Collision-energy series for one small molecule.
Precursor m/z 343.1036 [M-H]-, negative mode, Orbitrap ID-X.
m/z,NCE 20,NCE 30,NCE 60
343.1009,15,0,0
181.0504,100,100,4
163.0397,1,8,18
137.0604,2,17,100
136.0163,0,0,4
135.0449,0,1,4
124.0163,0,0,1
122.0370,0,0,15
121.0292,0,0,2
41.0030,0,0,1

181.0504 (C9H9O4-) dominates at low energy and 137.0604 (C8H9O2-) at high energy.
fragments: 181.0504 C9H9O4-, 163.0397 C9H7O3-, 137.0604 C8H9O2-, 122.0370 C7H6O2-
formula: C15H20O9
smiles: O=C(O)CCc1cccc(O)c1OC1OC(CO)C(O)C(O)C1O
